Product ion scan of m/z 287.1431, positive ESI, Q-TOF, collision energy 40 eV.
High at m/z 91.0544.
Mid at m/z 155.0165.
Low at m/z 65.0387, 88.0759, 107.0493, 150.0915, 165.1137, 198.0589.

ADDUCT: [M+H]+
NEUTRAL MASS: 286.1351
PRECURSOR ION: C13H23N2O3S+
FRAGMENTS: 155.0165 C7H7O2S+; 91.0544 C7H7+; 88.0759 C4H10NO+; 65.0387 C5H5+
DIAGNOSTIC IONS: 91.0544 = benzyl/tropylium
FORMULA: C13H22N2O3S
RDBE: 4
GROUPS: alcohol, tertiary amine, sulfonamide, benzene ring
SMILES: S(=O)(=O)(c1cccc(CN(CC)CCO)c1)N(C)C
